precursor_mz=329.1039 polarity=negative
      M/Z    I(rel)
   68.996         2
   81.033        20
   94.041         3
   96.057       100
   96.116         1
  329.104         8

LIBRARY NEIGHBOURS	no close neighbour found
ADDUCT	[M-H]-
NEUTRAL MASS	330.1104
CANDIDATE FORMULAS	C11H24ClN2O5P (+0.1 ppm), C12H24Cl2N2O4 (-0.4 ppm), C14H14F4N4O (+2.4 ppm); 68 CHNOPSFCl formulas within 10 ppm
FORMULA	C14H14F4N4O
PRECURSOR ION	C14H13F4N4O-
GROUPS	urea; benzene ring; pyrazole; trifluoromethyl; aryl fluoride
SMILES	Cn1nccc1NC(=O)NC(C)(c1ccc(F)cc1)C(F)(F)F
NAME	3-(1-methyl-1H-pyrazol-5-yl)-1-[1,1,1-trifluoro-2-(4-fluorophenyl)propan-2-yl]urea
INSTRUMENT	Bruker timsTOF Pro 2
COLLISION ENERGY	stepped 20/40/60 eV
CCS	169.8
